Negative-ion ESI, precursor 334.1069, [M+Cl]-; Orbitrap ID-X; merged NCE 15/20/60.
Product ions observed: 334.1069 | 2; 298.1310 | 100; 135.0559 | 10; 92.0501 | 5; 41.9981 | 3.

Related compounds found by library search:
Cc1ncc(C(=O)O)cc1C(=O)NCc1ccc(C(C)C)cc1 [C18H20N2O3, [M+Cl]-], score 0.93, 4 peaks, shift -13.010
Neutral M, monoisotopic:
299.1382
Molecular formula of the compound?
C15H17N5O2
Structurally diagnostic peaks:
41.9981 = cyanate
Substructures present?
amide; benzene ring
Which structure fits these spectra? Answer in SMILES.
Cn1nnc2c1CC(C(=O)Nc1ccc(C(N)=O)cc1)CC2
